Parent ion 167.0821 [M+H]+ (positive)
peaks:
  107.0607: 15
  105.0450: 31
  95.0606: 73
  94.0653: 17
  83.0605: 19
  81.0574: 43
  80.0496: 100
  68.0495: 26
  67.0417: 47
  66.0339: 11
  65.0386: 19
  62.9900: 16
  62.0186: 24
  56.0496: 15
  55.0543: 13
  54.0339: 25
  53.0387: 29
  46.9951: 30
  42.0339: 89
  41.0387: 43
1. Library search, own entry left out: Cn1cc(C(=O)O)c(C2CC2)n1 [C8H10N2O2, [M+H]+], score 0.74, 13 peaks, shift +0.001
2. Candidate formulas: C5H11FN2O3 (-3.3 ppm), C8H10N2O2 (+3.6 ppm)
3. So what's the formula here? C8H10N2O2
4. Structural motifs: carboxylic acid; pyrazole
5. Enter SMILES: Cn1ncc(C2CC2)c1C(=O)O
6. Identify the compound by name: 4-cyclopropyl-1-methyl-1H-pyrazole-5-carboxylic acid
7. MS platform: Orbitrap ID-X
8. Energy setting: NCE 60
